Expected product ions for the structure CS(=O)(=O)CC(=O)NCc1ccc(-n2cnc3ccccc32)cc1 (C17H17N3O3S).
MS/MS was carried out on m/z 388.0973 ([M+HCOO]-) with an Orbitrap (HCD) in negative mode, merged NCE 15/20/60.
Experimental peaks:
63.9619 6%, 77.9776 7%, 78.9855 4%, 79.9568 8%, 93.0012 100%, 220.0877 2%, 248.0826 31%, 342.0912 85%
